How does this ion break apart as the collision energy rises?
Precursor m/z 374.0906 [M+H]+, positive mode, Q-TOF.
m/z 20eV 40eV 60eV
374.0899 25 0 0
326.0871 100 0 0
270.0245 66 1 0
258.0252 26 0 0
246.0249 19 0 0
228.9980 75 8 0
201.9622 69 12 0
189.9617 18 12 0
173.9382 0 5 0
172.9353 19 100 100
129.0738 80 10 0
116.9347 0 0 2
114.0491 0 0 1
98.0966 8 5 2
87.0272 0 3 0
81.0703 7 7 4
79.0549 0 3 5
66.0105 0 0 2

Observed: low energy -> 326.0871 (C14H21BrN3O+) base peak; high energy -> 172.9353 (C4H2BrN2O+) base peak.
{"fragments": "326.0871 C14H21BrN3O+; 270.0245 C10H13BrN3O+; 258.0252 C9H13BrN3O+; 246.0249 C8H13BrN3O+; 228.9980 C8H10BrN2O+; 201.9622 C5H5BrN3O+; 189.9617 C4H5BrN3O+; 172.9353 C4H2BrN2O+", "formula": "C15H24BrN3OS", "smiles": "CSCC1(CCNC(=O)c2nn(C(C)(C)C)cc2Br)CC1"}
